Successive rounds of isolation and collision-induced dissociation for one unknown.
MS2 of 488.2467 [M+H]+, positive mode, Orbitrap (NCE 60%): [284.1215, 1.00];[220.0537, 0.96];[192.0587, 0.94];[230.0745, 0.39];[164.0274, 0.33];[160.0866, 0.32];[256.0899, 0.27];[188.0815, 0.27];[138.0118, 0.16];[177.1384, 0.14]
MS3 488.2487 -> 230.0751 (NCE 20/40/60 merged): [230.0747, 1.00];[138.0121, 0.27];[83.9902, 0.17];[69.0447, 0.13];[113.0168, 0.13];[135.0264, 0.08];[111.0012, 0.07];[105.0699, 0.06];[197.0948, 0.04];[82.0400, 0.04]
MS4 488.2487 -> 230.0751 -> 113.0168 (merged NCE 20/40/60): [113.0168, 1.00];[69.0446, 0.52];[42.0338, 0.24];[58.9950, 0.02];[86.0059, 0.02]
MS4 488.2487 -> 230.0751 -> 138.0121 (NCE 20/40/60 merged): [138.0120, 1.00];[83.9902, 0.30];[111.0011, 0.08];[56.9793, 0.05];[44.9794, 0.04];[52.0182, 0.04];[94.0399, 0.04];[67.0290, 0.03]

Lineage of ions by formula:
C28H34N5OS+ -(C16H22N2O)-> C12H12N3S+ -(C8H7N)-> C4H5N2S+
C28H34N5OS+ -(C16H22N2O)-> C12H12N3S+ -(C7H8)-> C5H4N3S+
Which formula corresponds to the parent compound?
C28H33N5OS
Identify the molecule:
2-{3-[4-(3-METHYLPHENYL)PIPERAZINE-1-CARBONYL]PIPERIDIN-1-YL}-3-[(4-METHYLPHENYL)SULFANYL]PYRAZINE
Structure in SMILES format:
Cc1ccc(Sc2nccnc2N2CCCC(C(=O)N3CCN(c4cccc(C)c4)CC3)C2)cc1
